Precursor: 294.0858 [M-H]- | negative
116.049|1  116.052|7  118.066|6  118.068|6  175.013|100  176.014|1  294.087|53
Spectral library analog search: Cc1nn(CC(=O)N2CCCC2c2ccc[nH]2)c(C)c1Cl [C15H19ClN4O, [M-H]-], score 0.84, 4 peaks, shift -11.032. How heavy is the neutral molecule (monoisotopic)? 295.0932. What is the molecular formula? C14H12F3N3O. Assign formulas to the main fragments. 175.013 C6H2F3N2O-; 118.066 C8H8N-. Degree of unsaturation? 9. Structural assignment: c1ccc2c(c1)CCN2C(=O)Cn1ccc(C(F)(F)F)n1. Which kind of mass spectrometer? Bruker timsTOF Pro 2. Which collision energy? 20 eV. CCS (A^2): 163.9.
